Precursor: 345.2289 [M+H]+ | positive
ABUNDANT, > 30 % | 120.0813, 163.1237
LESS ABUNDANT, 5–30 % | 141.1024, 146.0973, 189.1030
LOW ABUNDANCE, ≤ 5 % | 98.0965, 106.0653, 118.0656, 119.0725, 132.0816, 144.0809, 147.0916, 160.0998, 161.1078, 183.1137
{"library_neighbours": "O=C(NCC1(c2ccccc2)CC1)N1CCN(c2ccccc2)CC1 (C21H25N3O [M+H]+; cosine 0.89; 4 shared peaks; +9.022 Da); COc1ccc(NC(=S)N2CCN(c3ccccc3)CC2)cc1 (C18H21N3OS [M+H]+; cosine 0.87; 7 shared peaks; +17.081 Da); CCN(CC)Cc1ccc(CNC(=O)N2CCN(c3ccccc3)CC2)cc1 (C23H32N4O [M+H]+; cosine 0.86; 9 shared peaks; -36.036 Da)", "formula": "C19H28N4O2", "fragments": "189.1030 C11H13N2O+, 163.1237 C10H15N2+, 120.0813 C8H10N+", "smiles": "CC(=O)N1CCC(CNC(=O)N2CCN(c3ccccc3)CC2)CC1", "name": "N-[(1-acetylpiperidin-4-yl)methyl]-4-phenylpiperazine-1-carboxamide", "instrument": "Bruker timsTOF Pro 2", "collision_energy": "40 eV", "ccs": "176.8"}
